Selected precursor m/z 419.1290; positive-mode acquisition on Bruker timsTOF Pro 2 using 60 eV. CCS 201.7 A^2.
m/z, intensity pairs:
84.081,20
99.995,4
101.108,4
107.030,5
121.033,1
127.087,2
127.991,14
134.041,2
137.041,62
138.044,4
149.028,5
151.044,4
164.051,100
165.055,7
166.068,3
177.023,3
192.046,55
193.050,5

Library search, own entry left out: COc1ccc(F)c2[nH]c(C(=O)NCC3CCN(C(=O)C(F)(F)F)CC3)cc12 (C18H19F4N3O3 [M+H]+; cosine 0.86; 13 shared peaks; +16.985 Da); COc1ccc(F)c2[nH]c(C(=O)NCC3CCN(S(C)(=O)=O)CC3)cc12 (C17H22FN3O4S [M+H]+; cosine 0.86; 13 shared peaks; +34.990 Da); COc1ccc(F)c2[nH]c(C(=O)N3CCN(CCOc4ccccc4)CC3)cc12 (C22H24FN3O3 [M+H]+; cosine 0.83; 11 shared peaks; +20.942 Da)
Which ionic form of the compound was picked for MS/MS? [M+H]+
So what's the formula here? C20H20ClFN4O3
Proposed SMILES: COc1ccc(F)c2[nH]c(C(=O)NC3CCN(C(=O)c4cc(Cl)c[nH]4)CC3)cc12
